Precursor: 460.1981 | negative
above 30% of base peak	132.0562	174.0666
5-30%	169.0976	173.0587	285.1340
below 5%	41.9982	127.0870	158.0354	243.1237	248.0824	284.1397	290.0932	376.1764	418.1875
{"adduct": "[M-H]-", "formula": "C25H27N5O4", "precursor_ion": "C25H26N5O4-", "fragments": "376.1764 C21H22N5O2-; 285.1340 C15H17N4O2-; 174.0666 C9H8N3O-; 173.0587 C9H7N3O-; 132.0562 C7H6N3-", "class": "Oxadiazoles", "smiles": "CC(=O)Nc1ccc(CC(=O)N2CCCC(c3nc(-c4ccc(NC(C)=O)cc4)no3)C2)cc1", "name": "N-[4-(5-{1-[2-(4-ACETAMIDOPHENYL)ACETYL]PIPERIDIN-3-YL}-1,2,4-OXADIAZOL-3-YL)PHENYL]ACETAMIDE", "instrument": "Orbitrap ID-X", "collision_energy": "NCE 30"}
